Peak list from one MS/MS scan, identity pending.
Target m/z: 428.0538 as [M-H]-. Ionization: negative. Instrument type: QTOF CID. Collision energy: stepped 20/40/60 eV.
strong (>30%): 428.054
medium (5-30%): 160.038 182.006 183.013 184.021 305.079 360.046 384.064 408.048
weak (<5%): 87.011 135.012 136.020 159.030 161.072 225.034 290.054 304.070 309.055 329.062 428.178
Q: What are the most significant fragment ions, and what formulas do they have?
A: 408.048 C17H12F2N3O5S-, 384.064 C16H13F3N3O3S-, 360.046 C16H11FN3O4S-, 184.021 C8H4F2NO2-, 160.038 C7H5F3N-
Q: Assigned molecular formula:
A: C17H14F3N3O5S
Q: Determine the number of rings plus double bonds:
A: 11
Q: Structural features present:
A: carboxylic acid; aniline nitrogen; sulfonamide; benzene ring; imidazole; trifluoromethyl
Q: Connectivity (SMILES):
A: Cn1c(=O)n(C)c2cc(S(=O)(=O)Nc3ccc(C(=O)O)c(C(F)(F)F)c3)ccc21
Q: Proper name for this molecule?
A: 4-(1,3-dimethyl-2-oxo-2,3-dihydro-1H-1,3-benzodiazole-5-sulfonamido)-2-(trifluoromethyl)benzoic acid
